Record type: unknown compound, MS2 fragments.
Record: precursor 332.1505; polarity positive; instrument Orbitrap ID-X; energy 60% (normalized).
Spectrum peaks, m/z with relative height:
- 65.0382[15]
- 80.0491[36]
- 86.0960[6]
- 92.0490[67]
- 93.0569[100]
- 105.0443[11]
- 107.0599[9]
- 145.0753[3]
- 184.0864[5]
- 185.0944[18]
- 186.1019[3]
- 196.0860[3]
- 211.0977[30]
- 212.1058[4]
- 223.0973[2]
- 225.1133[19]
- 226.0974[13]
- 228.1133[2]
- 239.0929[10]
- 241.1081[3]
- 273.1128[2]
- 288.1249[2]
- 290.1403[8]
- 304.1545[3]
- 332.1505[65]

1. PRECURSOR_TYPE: [M+H]+
2. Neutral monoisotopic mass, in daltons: 331.1433
3. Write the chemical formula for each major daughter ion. 226.0974 C13H12N3O+, 225.1133 C13H13N4+, 211.0977 C12H11N4+, 185.0944 C11H11N3+, 105.0443 C6H5N2+, 93.0569 C6H7N+, 92.0490 C6H6N+, 80.0491 C5H6N+
4. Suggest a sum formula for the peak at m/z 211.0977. C12H11N4+
5. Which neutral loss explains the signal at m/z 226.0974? C6H6N2
6. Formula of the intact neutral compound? C19H17N5O
7. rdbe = 14
8. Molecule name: 4-METHYL-2-(PYRIDIN-3-YL)-8-[(PYRIDIN-4-YL)METHYL]-5H,6H,7H,8H-PYRIDO[2,3-D]PYRIMIDIN-7-ONE
9. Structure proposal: c1cnccc1CN1C(=O)CCc2c(C)nc(-c3cccnc3)nc21
